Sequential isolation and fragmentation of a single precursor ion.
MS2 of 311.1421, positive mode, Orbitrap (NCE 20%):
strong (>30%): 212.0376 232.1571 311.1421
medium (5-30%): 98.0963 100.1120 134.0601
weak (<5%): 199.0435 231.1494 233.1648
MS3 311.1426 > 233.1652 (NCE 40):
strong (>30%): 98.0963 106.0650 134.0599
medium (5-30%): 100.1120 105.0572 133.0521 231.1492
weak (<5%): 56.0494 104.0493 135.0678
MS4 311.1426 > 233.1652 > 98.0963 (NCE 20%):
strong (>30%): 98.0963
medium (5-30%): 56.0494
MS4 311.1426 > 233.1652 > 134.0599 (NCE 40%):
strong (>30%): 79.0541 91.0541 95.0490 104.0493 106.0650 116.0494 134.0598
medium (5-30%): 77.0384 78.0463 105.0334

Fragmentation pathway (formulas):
C15H23N2O3S+ -(CH2O2S)-> C14H21N2O+ -(C8H9NO)-> C6H12N+
C15H23N2O3S+ -(CH2O2S)-> C14H21N2O+ -(C6H13N)-> C8H8NO+
{"adduct": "[M+H]+", "formula": "C15H22N2O3S", "smiles": "CC1CCN(C(=O)c2ccccc2N(C)S(C)(=O)=O)CC1"}
